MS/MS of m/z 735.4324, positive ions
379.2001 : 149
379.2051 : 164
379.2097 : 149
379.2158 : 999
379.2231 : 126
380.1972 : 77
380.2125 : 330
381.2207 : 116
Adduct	[2M+Na]+
Neutral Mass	356.2212
Formula	C20H28N4O2
Fragments	379.2097 C20H28N4NaO2+
Instrument	Bruker timsTOF Pro 2
Collision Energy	20 eV
Ccs	273.4
